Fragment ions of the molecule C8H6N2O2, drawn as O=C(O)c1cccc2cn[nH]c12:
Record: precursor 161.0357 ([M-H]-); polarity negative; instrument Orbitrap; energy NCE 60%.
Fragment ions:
# Large, over 30%
41.014, 117.045 [C7H5N2-]
# Medium, 5 to 30%
66.034, 90.034
# Small, up to 5%
50.003
